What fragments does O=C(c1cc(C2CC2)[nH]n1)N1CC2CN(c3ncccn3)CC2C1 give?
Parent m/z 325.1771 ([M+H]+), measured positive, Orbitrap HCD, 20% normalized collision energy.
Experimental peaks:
#Peak m/z	RelativeIntensity
325.177	1.000
205.108	0.062
191.129	0.146
189.113	0.034
153.066	0.038
